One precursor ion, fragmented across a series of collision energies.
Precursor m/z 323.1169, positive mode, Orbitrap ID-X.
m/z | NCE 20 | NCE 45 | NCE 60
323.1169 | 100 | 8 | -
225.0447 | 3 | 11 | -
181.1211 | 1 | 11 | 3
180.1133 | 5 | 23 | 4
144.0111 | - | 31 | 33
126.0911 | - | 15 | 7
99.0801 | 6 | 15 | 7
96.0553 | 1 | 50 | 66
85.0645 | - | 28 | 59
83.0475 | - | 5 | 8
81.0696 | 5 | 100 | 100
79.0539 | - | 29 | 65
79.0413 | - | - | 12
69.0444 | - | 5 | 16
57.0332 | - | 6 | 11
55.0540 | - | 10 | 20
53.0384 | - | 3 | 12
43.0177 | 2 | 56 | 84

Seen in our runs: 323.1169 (C14H19N4O3S+) tops the low-energy scan, 81.0696 (C6H9+) tops the high-energy scan.
Question: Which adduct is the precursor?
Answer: [M+H]+
Question: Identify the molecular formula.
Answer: C14H18N4O3S
Question: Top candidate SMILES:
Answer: O=S(=O)(Nc1cnn(CC2CCCCO2)c1)c1cccnc1
